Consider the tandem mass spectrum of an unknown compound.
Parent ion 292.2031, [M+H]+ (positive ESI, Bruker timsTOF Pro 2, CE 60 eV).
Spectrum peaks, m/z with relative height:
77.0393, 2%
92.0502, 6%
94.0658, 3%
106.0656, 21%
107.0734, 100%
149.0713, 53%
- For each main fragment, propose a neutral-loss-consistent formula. 149.0713 C8H9N2O+; 107.0734 C7H9N+; 106.0656 C7H8N+; 92.0502 C6H6N+
- Assign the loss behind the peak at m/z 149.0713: C8H17NO
- Write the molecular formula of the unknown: C16H25N3O2
- Translate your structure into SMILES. Cc1ccc(CNC(=O)N2CCOCC2CC(C)C)cn1
